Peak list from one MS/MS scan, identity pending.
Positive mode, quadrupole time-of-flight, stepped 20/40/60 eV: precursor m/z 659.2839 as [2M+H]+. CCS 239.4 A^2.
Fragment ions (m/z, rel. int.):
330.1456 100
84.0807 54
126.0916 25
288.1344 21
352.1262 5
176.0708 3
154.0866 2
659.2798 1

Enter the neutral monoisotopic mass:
329.1376
Which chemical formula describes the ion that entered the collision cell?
C34H39N6O8+
Peak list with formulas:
330.1456 C17H20N3O4+, 288.1344 C15H18N3O3+, 126.0916 C7H12NO+, 84.0807 C5H10N+
Note: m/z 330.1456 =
C17H20N3O4+
Formula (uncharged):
C17H19N3O4
RDBE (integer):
10
What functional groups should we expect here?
amide; benzene ring; pyrrolidine
Enter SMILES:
CC(=O)N1CCC(C)(c2nc(-c3ccc4c(c3)OCCO4)no2)C1
